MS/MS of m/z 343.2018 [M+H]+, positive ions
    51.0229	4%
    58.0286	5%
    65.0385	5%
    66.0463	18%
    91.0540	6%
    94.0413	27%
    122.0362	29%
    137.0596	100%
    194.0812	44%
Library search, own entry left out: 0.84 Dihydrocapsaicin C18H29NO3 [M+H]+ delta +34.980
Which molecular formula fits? C20H26N2O3
Give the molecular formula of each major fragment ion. 194.0812 C10H12NO3+, 137.0596 C8H9O2+, 122.0362 C7H6O2+
Annotated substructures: amide; methoxy; secondary amine; benzene ring
Molecular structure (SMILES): CCCC(NCc1ccc(OCC(N)=O)c(OC)c1)c1ccccc1
MS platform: Orbitrap ID-X, MSn scans merged into one pseudo-MS2
Collision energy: merged NCE 15/20/40/60
